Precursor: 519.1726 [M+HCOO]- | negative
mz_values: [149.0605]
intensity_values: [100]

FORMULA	C21H30O12
FRAGMENTS	149.0605 C9H9O2-
NP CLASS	Shikimates and Phenylpropanoids / Phenylpropanoids (C6-C3) / Cinnamic acids and derivatives
GROUPS	alcohol, glycoside, benzene ring
SMILES	C=CCc1ccc(OC2OC(CO)C(O)C(O)C2O)c(OC2OC(CO)C(O)C(O)C2O)c1
NAME	3,4-Dihydroxyallylbenzene 3,4-di-O-glucoside
REPORTED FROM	Piper retrofractum, Alpinia officinarum
INSTRUMENT	Orbitrap ID-X
COLLISION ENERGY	NCE 60%
